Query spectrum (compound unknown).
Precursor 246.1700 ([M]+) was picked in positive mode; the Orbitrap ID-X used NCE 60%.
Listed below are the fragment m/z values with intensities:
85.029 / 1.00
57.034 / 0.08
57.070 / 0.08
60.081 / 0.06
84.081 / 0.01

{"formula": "C12H24NO4+", "name": "Valerylcarnitine", "smiles": "CCCCC(=O)OC(CC(=O)O)C[N+](C)(C)C"}
